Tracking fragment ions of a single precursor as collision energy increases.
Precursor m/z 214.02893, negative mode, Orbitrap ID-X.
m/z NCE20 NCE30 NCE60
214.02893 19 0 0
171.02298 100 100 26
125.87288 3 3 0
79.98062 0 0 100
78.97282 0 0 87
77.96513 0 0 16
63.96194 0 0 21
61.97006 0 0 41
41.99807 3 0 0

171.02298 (C6H7N2O2S-) dominates at low energy and 79.98062 (H2NO2S-) at high energy.
Adduct: [M-H]-
Fragment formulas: 171.02298 C6H7N2O2S-, 79.98062 H2NO2S-, 78.97282 HNO2S-, 77.96513 NO2S-, 63.96194 O2S-, 61.97006 NOS-
What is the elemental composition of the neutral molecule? C7H9N3O3S
Which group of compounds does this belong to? Benzene and substituted derivatives / Benzenesulfonamides
Identify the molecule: Sulfacarbamide
SMILES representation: NC(=O)NS(=O)(=O)c1ccc(N)cc1
